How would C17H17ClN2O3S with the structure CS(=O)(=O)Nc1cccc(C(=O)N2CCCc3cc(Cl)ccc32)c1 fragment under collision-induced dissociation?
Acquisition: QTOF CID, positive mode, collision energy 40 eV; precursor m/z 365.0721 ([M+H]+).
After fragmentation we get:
strong (>30%): 198.0228 285.0799
medium (5-30%): 91.0417 108.0451 119.0368 120.0445 170.0274 270.0688
weak (<5%): 92.0494 132.0811 166.0061 257.0495
Ion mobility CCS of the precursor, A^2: 177.3
